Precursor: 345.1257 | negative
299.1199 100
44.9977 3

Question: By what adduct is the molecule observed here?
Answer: [M+HCOO]-
Question: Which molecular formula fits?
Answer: C17H17FN2O2
Question: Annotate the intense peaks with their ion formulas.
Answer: 299.1199 C17H16FN2O2-
Question: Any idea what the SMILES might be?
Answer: CC(NC(=O)CNC(=O)c1cccc(F)c1)c1ccccc1
Question: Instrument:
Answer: Orbitrap ID-X
Question: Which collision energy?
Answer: NCE 15
